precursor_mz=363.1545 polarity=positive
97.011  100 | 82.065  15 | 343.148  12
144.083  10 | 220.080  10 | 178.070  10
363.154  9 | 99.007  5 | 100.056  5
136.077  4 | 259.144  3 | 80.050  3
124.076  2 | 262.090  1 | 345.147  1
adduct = [M+H]+
candidate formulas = C11H25ClF2N6OS (+1.4 ppm), C19H23FN2O2S (+2.2 ppm), C11H27N2O9P (+5.0 ppm), C15H29ClF2O3S (-6.0 ppm), C10H22F3N6O3P (+8.0 ppm); 92 CHNOPSFCl formulas within 10 ppm
formula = C19H23FN2O2S
fragments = 343.148 C19H23N2O2S+; 259.144 C15H19N2O2+; 144.083 C7H11FNO+; 100.056 C5H7FN+; 97.011 C5H5S+; 82.065 C5H8N+
smiles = COc1ccc(N(Cc2cccs2)C(=O)CC2CCNCC2F)cc1
instrument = Bruker timsTOF Pro 2
collision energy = 20/40/60 eV combined
ccs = 187.5
